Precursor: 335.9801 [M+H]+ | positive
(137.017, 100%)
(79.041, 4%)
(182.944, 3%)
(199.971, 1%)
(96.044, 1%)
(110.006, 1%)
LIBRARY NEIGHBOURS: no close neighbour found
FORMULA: C13H10BrN3OS
FRAGMENTS: 137.017 C6H5N2S+; 79.041 C5H5N+
RDBE: 10
SMILES: O=C(NC(=S)Nc1ccccn1)c1ccccc1Br
INSTRUMENT: Orbitrap ID-X
COLLISION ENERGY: NCE 60%
